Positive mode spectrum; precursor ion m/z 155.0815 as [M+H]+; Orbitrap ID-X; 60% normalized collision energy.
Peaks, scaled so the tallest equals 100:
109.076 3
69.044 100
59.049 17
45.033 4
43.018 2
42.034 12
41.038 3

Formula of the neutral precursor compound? C7H10N2O2
Structure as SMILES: CC(C)(C(=O)O)n1cccn1
What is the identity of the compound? 2-methyl-2-(1H-pyrazol-1-yl)propanoic acid
